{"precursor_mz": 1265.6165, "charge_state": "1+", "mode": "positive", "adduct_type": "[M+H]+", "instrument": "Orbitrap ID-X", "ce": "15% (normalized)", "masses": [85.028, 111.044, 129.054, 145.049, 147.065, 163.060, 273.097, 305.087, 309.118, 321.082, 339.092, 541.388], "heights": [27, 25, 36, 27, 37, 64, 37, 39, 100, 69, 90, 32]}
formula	C60H96O28
class	Terpene glycosides
smiles	CC(=O)OC1C(OC(=O)C(C)C)C2(CO)C(CC1(C)C)C1=CCC3C4(C)CCC(OC5OC(C)C(OC6OC(C(=O)O)C(O)C(OC7OC(CO)C(O)C(O)C7OC7OC(CO)C(O)C(O)C7O)C6O)C(O)C5O)C(C)(C)C4CCC3(C)C1(C)C(O)C2O
